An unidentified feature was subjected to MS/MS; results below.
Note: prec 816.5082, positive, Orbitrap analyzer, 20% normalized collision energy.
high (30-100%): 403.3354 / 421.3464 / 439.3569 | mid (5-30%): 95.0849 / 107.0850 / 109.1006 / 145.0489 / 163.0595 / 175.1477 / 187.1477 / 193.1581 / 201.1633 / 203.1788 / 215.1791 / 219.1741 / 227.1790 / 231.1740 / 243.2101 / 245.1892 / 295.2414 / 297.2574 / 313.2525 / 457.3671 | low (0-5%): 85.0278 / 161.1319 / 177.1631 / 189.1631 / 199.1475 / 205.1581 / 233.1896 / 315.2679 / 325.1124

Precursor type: [M+NH4]+. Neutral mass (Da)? 798.4766. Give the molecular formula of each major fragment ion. 439.3569 C30H47O2+; 421.3464 C30H45O+; 403.3354 C30H43+. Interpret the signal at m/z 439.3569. C30H47O2+. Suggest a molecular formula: C42H70O14. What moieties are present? alcohol; glycoside; steroid-type tetracycle. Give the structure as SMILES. CC(=CCCC(CO)C1CCC2(C)C3CCC4C(C)(C)C(OC5OC(CO)C(O)C(O)C5O)CC(O)C45CC35CCC12C)COC1OC(CO)C(O)C(O)C1O.
